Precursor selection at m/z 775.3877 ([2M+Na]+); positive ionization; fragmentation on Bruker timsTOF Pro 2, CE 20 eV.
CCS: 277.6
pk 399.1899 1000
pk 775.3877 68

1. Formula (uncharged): C20H28N2O5
2. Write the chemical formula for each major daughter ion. 399.1899 C20H28N2NaO5+
3. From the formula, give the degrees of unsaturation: 8
